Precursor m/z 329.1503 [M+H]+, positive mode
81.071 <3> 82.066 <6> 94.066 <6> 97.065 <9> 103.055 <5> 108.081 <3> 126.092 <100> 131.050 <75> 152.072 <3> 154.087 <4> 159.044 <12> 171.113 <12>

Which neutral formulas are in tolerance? C18H20N2O4 (+2.2 ppm), C13H29ClN2OS2 (+6.2 ppm), C13H26F2N2OS2 (-7.4 ppm), C16H19F3N2O2 (+9.6 ppm); 50 CHNOPSFCl formulas within 10 ppm. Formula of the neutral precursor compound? C18H20N2O4. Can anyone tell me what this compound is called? (3aR,7aR)-2-[2-(1-benzofuran-2-yl)acetyl]-octahydropyrano[3,4-c]pyrrole-7a-carboxamide. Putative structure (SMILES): C(=O)(Cc1cc2ccccc2o1)N1CC2COCCC2(C(N)=O)C1. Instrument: Bruker timsTOF Pro 2. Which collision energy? 40 eV. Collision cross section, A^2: 179.8.
